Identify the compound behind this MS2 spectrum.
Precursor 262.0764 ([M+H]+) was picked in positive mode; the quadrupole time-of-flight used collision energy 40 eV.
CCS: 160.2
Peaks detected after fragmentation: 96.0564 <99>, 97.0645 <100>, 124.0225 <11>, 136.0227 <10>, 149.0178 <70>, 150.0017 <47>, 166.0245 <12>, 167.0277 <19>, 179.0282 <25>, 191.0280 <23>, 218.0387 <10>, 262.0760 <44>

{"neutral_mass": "261.0684", "precursor_ion": "C11H12N5OS+", "formula": "C11H11N5OS", "rdbe": "9", "groups": "thiophene, pyrimidine", "smiles": "Cc1csc2c(=O)n(Cc3cnnn3C)cnc12"}
